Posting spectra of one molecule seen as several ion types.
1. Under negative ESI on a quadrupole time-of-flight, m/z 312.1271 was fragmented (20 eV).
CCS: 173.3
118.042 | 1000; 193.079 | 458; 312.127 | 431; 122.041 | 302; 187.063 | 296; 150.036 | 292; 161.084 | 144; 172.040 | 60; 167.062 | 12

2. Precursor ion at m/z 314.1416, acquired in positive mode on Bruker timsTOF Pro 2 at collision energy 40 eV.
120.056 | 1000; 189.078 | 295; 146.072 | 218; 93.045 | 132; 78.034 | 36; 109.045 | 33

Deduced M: 313.1344 from 312.1271 as [M-H]-, 313.1343 from 314.1416 as [M+H]+.
1. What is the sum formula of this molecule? C16H16FN5O
2. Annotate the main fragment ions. from the [M-H]- precursor, 193.079 C10H10FN2O-, 187.063 C9H7N4O-, 150.036 C8H5FNO-, 122.041 C7H5FN-, 118.042 C6H4N3-
3. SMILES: CC(NC(=O)NCc1ccc(F)cc1)c1nnc2ccccn12
4. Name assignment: 1-[(4-fluorophenyl)methyl]-3-(1-{[1,2,4]triazolo[4,3-a]pyridin-3-yl}ethyl)urea
